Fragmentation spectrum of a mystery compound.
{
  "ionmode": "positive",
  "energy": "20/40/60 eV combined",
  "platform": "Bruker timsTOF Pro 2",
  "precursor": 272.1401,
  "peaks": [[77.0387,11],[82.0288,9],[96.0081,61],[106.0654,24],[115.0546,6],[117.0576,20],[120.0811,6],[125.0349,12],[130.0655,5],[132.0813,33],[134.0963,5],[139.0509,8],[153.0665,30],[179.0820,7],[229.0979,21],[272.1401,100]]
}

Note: [M+H]+ assumed; M = 272.1401 - 1.0073 = 271.1328 Da.
Formula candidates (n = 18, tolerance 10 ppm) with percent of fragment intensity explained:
C12H18FN3O3 -1.5 ppm, 96%
C15H17N3O2 +2.8 ppm, 100%
C12H21N3O2S -9.7 ppm, 88%
Note: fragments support C15H17N3O2 best. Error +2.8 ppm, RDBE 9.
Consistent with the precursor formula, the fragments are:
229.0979 C13H13N2O2+, loss of C2H5N
153.0665 C7H9N2O2+, loss of C8H9N
132.0813 C9H10N+, loss of C6H8N2O2
106.0654 C7H8N+, loss of C8H10N2O2
96.0081 C4H2NO2+, loss of C11H16N2
Substructure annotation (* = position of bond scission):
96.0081 *C(=O)c1ccon1
All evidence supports C15H17N3O2 with the connectivity O=C(c1ccon1)N1CCCN(c2ccccc2)CC1.
